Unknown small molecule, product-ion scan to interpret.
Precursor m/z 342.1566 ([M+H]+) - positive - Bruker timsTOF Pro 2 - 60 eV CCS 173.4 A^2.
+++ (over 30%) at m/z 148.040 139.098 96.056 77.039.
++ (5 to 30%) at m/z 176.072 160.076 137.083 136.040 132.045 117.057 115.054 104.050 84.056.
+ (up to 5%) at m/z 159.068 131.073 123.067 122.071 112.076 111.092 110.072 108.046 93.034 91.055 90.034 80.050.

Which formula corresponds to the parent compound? C17H19N5O3
Top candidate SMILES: Cc1nnc2n1CCN(C(=O)CCCn1c(=O)oc3ccccc31)C2
